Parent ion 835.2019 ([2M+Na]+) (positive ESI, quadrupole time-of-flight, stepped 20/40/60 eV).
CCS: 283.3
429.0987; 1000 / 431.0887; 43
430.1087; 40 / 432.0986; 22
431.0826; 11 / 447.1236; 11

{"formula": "C19H17F3N4OS", "rdbe": "12"}
